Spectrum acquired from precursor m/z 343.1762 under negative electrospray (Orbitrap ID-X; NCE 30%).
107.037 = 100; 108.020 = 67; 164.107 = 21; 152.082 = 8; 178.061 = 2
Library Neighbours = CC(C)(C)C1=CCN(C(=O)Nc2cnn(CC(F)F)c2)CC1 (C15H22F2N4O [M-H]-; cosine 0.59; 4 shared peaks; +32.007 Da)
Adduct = [M-H]-
Candidate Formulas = C13H25ClN8O (-1.5 ppm), C14H29FO8 (-3.4 ppm), C18H24N4O3 (-4.0 ppm), C10H25FN6O6 (+4.4 ppm), C10H26ClFN8O2 (-4.8 ppm); 25 CHNOPSFCl formulas within 5 ppm
Formula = C18H24N4O3
Fragments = 164.107 C10H14NO-; 152.082 C7H10N3O-; 108.020 C4H2N3O-
Rdbe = 9
Smiles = CCCCOc1ccc(NC(=O)Nc2cnn(C3CCOC3)c2)cc1
